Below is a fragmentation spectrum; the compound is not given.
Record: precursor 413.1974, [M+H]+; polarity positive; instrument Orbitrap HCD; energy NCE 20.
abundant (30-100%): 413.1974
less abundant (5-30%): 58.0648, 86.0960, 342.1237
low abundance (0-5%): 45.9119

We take [M+H]+, so the intact neutral weighs 413.1974 - 1.0073 = 412.1901 Da.
5 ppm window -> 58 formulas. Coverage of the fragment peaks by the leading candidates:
C25H24N4O2 +0.5 ppm, 95%
C18H24N10S -1.2 ppm, 95%
C19H30Cl2N6 -1.9 ppm, 95%
Fragment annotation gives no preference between C25H24N4O2 and C18H24N10S; C25H24N4O2 is the formula (+0.5 ppm, RDBE 16).
Product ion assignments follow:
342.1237 C21H16N3O2+, loss of C4H9N
86.0960 C5H12N+, loss of C20H13N3O2
58.0648 C3H8N+, loss of C22H17N3O2; dimethyliminium
Parts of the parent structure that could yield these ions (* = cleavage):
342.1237 *Cn1cc(C2=C(c3c[nH]c4ccccc34)C(=O)NC2=O)c2ccccc21
86.0960 *CCCN(C)C
58.0648 *CN(C)C
So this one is bisindolylmaleimide i, C25H24N4O2, with SMILES CN(C)CCCn1cc(C2=C(c3c[nH]c4ccccc34)C(=O)NC2=O)c2ccccc21.
